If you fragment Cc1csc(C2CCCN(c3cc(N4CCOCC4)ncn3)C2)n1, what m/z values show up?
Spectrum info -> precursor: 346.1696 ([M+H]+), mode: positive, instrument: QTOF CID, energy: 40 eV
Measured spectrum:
strong (>30%): 166.0691 [C9H12NS+] 247.1560 [C13H19N4O+] 346.1707 [C17H24N5OS+]
medium (5-30%): 151.0457 [C8H9NS+] 181.1092 [C8H13N4O+] 193.1091 [C9H13N4O+] 302.1446 [C15H20N5S+]
weak (<5%): 203.1299 [C11H15N4+]
Collision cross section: 182.0
